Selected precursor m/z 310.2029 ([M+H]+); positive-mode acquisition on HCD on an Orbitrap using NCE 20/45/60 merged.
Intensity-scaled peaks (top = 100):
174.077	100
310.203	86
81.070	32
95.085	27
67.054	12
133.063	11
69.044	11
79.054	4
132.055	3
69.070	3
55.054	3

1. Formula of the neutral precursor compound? C18H23N5
2. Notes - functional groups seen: aniline nitrogen; pyrimidine
3. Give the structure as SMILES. c1cnc(-c2ccnc(NC3CCC4CCCCC4C3)n2)cn1
